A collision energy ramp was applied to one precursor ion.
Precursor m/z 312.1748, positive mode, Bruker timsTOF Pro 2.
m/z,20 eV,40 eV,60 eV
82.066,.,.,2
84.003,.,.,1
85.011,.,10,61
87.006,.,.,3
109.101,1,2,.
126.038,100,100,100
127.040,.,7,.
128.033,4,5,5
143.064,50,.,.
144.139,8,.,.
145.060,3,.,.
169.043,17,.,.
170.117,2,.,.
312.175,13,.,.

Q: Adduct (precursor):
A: [M+H]+
Q: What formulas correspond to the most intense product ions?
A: 169.043 C7H9N2OS+, 143.064 C6H11N2S+, 126.038 C6H8NS+
Q: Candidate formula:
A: C15H25N3O2S
Q: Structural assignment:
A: Cc1nc(C(C)NC(=O)NCC2CCOC2C(C)C)cs1
Q: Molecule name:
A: 1-[1-(2-methyl-1,3-thiazol-4-yl)ethyl]-3-{[2-(propan-2-yl)oxolan-3-yl]methyl}urea
